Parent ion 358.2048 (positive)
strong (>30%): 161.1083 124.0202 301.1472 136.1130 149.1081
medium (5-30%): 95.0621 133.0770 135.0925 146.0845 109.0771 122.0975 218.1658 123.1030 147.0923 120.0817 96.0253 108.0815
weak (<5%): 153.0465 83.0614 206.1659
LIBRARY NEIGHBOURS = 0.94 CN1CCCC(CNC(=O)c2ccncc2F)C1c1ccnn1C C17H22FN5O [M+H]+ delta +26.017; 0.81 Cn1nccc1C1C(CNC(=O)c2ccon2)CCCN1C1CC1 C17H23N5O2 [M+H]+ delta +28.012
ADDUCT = [M+H]+
CANDIDATE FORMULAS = C19H24FN5O (+2.9 ppm), C19H27N5S (-3.3 ppm), C20H33Cl2N (-4.1 ppm), C18H32ClN3S (-8.5 ppm), C12H29FN5O4P (+9.5 ppm); 38 CHNOPSFCl formulas within 10 ppm
FORMULA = C19H24FN5O
FRAGMENTS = 301.1472 C16H18FN4O+; 153.0465 C7H6FN2O+; 124.0202 C6H3FNO+; 96.0253 C5H3FN+; 83.0614 C4H7N2+
NAME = N-{[(2R,3S)-1-cyclopropyl-2-(1-methyl-1H-pyrazol-5-yl)piperidin-3-yl]methyl}-3-fluoropyridine-4-carboxamide
SMILES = Cn1nccc1C1C(CNC(=O)c2ccncc2F)CCCN1C1CC1
INSTRUMENT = Bruker timsTOF Pro 2
COLLISION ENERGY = 40 eV
CCS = 185.2
